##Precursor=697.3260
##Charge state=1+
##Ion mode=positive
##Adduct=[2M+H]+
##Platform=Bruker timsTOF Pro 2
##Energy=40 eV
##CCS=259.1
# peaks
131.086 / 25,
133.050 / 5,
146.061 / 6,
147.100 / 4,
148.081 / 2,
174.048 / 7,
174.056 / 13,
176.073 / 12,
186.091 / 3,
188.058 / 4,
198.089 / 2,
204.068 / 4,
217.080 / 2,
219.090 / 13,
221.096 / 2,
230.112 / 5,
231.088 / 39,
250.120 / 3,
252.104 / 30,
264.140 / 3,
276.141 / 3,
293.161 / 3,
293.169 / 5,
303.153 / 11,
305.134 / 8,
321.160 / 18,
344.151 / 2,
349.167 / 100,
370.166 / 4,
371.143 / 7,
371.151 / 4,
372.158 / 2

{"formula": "C20H20N4O2", "precursor_ion": "C40H41N8O4+", "groups": "amide; methoxy; benzene ring", "smiles": "COc1cccc(-n2cc(C(=O)N3CCC3Cc3ccccc3)nn2)c1"}
